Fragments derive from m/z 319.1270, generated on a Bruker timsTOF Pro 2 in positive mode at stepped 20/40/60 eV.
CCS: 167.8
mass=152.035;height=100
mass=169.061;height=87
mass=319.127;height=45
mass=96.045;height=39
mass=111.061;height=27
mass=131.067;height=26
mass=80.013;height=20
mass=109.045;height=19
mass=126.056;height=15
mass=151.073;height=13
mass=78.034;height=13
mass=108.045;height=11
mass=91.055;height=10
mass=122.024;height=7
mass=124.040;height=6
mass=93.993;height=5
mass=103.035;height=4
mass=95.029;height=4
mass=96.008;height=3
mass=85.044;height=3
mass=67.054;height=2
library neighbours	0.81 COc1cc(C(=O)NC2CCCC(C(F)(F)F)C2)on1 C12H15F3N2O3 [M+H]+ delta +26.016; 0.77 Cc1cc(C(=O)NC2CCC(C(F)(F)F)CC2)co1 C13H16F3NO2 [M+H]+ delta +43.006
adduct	[M+H]+
formula	C14H17F3N2O3
fragments	169.061 C7H9N2O3+; 152.035 C7H6NO3+; 96.045 C5H6NO+
smiles	C1COCc2c(C(=O)NC3CCCC(C(F)(F)F)C3)noc21
